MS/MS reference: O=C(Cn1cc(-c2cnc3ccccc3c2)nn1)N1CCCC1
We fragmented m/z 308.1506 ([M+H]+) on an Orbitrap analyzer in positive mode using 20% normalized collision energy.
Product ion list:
major, over 30%: 308.1500 [C17H18N5O+]
moderate, 5 to 30%: 98.0598 [C5H8NO+] 112.0755 [C6H10NO+] 113.0833 168.0681 181.0758 211.0864
minor, up to 5%: 70.0649 [C4H8N+] 72.0806 [C4H10N+] 84.0806 [C5H10N+] 182.0837 209.0706 252.1491 280.1443
